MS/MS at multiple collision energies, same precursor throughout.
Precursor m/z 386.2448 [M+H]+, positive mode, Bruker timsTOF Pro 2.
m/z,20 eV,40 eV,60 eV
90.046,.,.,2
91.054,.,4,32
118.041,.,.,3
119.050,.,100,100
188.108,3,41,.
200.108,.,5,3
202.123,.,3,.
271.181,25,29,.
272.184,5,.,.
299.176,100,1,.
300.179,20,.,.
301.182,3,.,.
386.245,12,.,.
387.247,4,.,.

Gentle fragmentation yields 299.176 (C18H23N2O2+) as the main ion, while stronger fragmentation makes 119.050 (C8H7O+) the main ion.
FRAGMENTS	299.176 C18H23N2O2+; 271.181 C17H23N2O+; 188.108 C12H14NO+; 119.050 C8H7O+; 91.054 C7H7+
FORMULA	C22H31N3O3
SMILES	O=C(C1CCCCN1C(=O)c1cccc(CN2CCCC2)c1)N1CCOCC1
